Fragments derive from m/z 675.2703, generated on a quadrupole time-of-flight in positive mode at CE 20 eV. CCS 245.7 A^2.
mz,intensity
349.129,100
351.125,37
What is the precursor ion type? [2M+Na]+. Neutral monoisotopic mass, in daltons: 326.1397. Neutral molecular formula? C16H23ClN2O3.
